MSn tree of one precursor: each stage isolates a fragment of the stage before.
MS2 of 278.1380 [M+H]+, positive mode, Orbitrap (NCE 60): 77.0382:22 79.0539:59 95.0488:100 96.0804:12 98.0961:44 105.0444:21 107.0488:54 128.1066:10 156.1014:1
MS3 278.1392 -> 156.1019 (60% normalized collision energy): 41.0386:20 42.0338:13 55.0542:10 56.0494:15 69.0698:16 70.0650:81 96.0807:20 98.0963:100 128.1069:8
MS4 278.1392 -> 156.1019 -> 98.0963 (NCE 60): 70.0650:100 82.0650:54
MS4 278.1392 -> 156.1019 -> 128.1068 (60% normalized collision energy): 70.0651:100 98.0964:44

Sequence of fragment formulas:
C15H20NO4+ -(C7H6O2)-> C8H14NO2+ -(C2H2O2)-> C6H12N+
C15H20NO4+ -(C7H6O2)-> C8H14NO2+ -(CO)-> C7H14NO+
Question: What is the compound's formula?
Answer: C15H19NO4
Question: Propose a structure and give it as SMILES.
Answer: CC1CCCN(C(=O)COc2ccccc2)C1C(=O)O
